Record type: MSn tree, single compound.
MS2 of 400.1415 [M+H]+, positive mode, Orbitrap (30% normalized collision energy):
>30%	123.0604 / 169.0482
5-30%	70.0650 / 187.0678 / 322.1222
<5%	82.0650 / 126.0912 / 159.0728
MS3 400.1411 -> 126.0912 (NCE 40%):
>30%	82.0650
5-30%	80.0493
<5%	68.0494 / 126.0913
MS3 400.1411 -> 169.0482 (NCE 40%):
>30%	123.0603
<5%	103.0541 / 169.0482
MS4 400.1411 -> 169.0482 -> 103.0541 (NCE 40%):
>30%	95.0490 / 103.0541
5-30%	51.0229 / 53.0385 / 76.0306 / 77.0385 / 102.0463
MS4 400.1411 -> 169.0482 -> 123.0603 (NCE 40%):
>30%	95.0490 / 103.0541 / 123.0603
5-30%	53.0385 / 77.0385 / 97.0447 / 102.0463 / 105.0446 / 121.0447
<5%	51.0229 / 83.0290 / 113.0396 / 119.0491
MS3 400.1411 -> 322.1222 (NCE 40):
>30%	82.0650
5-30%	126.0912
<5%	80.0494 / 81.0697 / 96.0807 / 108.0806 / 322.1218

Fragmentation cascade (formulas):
C17H21F3N5OS+ -(C8H11F2N5O)-> C9H10FS+ -(CH3FS)-> C8H7+
C17H21F3N5OS+ -(C8H11F2N5O)-> C9H10FS+ -(CH2S)-> C8H8F+
formula	C17H20F3N5OS
smiles	CSCc1cc(F)ccc1CNC(=O)c1nnn(C2CCNC2)c1C(F)F
